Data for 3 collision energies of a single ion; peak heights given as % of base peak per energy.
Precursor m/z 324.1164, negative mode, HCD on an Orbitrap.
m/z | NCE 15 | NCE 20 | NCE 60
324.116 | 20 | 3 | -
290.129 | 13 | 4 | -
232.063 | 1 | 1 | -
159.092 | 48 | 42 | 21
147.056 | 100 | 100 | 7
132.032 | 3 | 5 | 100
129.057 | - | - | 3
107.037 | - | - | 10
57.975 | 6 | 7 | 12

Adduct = [M-H]-
Formula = C18H19N3OS
Smiles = N(C(=S)NCCc1c[nH]c2ccccc12)c1ccc(OC)cc1
